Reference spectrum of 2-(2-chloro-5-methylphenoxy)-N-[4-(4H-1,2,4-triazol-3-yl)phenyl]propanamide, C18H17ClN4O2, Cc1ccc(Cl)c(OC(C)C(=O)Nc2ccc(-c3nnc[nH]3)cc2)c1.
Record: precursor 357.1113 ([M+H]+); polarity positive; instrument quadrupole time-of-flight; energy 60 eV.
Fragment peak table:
106.053   6%
118.060   4%
133.064   75% <C9H9O+>
145.064   4% <C10H9O+>
145.076   3%
159.067   6% <C8H7N4+>
160.075   100% <C10H10NO+>
162.067   3%
172.088   16%
173.071   3%
187.062   6%
187.099   23% <C10H11N4+>
200.070   19%
215.093   59% <C11H11N4O+>
CCS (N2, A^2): 195.2
